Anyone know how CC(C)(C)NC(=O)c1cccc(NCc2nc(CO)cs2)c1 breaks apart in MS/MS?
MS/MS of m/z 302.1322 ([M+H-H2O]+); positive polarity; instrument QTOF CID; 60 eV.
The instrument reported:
# High (30-100%)
106.065 [C7H8N+], 131.061 [C8H7N2+], 149.072 [C8H9N2O+]
# Mid (5-30%)
77.038 [C6H5+], 79.054 [C6H7+], 92.049 [C6H6N+], 104.050 [C7H6N+], 132.044 [C8H6NO+]
CCS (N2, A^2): 165.1
